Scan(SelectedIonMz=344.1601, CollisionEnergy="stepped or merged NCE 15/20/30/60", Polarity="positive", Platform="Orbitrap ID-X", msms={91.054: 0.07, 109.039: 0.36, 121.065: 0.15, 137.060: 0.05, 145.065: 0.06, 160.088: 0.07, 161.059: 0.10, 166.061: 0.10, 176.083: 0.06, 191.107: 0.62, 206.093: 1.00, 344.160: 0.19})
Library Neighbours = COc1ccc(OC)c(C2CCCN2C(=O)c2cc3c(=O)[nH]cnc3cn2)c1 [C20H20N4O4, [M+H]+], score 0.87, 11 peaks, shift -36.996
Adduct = [M+H]+
Formula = C18H21N3O4
Precursor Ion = C18H22N3O4+
Fragments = 206.093 C10H12N3O2+, 191.107 C12H15O2+, 109.039 C5H5N2O+
Diagnostic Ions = 91.054 = benzyl/tropylium
Smiles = COc1ccc(OC)c(C2CCCN2C(=O)c2ccnc(OC)n2)c1
Name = 4-[2-(2,5-dimethoxyphenyl)pyrrolidine-1-carbonyl]-2-methoxypyrimidine
